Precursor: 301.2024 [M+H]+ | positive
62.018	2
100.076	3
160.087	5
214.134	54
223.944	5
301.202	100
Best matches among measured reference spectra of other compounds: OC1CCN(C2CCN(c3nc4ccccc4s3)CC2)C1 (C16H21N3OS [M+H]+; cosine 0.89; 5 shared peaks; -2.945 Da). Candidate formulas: C17H24N4O (+0.4 ppm), C9H26ClFN8 (-0.6 ppm), C17H32S2 (+1.9 ppm), C16H28O5 (+4.8 ppm); 6 CHNOPSFCl formulas within 5 ppm. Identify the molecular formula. C17H24N4O. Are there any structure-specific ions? 100.076 = methylene-morpholinium. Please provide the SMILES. Cc1nc(N2CCCC(CN3CCOCC3)C2)ccc1C#N. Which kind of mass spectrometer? Orbitrap ID-X. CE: NCE 20.
